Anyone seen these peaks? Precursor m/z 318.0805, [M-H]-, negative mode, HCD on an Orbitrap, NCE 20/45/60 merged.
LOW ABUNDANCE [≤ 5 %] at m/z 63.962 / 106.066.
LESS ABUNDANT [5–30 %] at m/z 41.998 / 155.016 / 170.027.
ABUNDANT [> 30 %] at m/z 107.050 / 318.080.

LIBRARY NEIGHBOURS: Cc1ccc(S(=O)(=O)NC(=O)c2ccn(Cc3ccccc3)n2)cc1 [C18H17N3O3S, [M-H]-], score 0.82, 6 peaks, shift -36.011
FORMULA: C16H17NO4S
PRECURSOR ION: C16H16NO4S-
FRAGMENTS: 155.016 C7H7O2S-; 107.050 C7H7O-; 41.998 CNO-
SMILES: Cc1ccc(S(=O)(=O)NC(=O)COc2ccccc2C)cc1
